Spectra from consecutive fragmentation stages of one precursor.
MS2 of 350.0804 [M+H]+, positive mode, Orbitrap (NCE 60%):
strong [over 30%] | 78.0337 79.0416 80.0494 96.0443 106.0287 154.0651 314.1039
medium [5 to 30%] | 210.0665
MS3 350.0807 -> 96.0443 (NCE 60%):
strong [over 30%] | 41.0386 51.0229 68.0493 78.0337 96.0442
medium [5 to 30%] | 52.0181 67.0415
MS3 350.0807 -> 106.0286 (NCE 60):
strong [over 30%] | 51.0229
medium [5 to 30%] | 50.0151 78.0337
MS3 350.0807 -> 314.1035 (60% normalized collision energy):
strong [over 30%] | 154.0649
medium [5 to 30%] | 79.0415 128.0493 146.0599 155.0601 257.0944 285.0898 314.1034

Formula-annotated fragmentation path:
C18H13ClN5O+ -(C12H9ClN4)-> C6H4NO+
C18H13ClN5O+ -(ClH)-> C18H12N5O+
1. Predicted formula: C18H12ClN5O
2. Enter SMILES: O=C(Nc1cc2nn(-c3ccccc3)nc2cc1Cl)c1cccnc1
